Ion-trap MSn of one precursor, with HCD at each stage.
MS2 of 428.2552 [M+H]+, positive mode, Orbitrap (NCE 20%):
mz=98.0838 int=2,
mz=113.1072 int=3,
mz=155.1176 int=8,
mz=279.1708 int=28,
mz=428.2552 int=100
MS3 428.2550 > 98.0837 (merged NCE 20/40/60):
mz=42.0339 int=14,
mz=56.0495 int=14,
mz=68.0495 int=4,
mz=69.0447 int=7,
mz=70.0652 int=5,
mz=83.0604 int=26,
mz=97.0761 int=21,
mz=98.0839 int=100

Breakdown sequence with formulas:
C24H34N3O4+ -(C19H24NO4)-> C5H10N2+
1. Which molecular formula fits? C24H33N3O4
2. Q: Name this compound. ranolazine
3. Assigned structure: COc1ccccc1OCC(O)CN1CCN(CC(=O)Nc2c(C)cccc2C)CC1
